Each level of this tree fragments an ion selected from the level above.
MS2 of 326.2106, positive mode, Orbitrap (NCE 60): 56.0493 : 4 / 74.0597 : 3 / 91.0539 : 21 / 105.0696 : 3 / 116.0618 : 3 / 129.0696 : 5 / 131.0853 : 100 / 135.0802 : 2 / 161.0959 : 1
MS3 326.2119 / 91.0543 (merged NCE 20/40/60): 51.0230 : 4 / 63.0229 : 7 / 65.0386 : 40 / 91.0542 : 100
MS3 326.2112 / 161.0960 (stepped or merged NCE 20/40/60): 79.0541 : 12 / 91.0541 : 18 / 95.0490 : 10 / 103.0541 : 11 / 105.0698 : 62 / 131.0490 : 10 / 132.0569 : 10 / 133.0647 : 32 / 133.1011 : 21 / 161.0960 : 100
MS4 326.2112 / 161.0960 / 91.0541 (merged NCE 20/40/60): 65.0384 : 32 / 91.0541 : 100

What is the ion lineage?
C21H28NO2+, minus C14H21NO2 gives C7H7+
C21H28NO2+, minus C10H15NO gives C11H13O+, minus C4H6O gives C7H7+
Which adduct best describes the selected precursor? [M+H]+
What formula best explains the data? C21H27NO2
What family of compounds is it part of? Benzenoids / Tetralins
Best-matching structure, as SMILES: c1ccc(CC)c(OCC(O)CNC2CCCc3ccccc32)c1
